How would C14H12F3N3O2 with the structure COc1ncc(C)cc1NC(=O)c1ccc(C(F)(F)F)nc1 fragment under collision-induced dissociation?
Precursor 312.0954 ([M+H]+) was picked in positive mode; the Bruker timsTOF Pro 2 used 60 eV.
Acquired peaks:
strong (>30%): [146.022]
medium (5-30%): [96.025, 126.015, 174.017]
weak (<5%): [75.005, 95.061, 119.011]
CCS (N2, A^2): 175.3
